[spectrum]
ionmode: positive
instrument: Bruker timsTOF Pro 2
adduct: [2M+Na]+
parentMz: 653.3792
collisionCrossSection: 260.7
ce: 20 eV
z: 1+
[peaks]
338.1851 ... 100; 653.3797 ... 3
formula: C18H25N3O2
rdbe: 8
